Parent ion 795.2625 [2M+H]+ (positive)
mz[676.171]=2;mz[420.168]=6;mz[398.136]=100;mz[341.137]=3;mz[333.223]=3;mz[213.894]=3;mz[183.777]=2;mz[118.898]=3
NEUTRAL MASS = 397.1274
FORMULA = C20H19N3O6
FRAGMENTS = 398.136 C20H20N3O6+
INSTRUMENT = Bruker timsTOF Pro 2
COLLISION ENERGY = 20 eV
CCS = 280.5
